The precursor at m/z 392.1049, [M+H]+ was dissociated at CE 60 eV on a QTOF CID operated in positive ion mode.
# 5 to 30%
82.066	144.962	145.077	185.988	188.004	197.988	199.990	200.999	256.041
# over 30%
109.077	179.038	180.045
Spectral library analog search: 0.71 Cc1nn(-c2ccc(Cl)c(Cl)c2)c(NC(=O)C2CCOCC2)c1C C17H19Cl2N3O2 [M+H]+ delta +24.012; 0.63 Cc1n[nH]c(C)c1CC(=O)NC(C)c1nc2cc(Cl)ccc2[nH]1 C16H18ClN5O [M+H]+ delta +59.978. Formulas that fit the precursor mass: C17H21F3NO2PS (-1.7 ppm), C18H19Cl2N5O (+2.4 ppm), C13H19ClFN7O2S (-4.4 ppm), C13H21ClF3N3O3S (+8.2 ppm), C11H18ClN9O3S (+8.8 ppm); 157 CHNOPSFCl formulas within 10 ppm. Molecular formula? C18H19Cl2N5O. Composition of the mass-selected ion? C18H20Cl2N5O+. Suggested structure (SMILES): Cc1nn(-c2ccc(Cl)c(Cl)c2)c(NC(=O)C(C)c2cnn(C)c2)c1C.
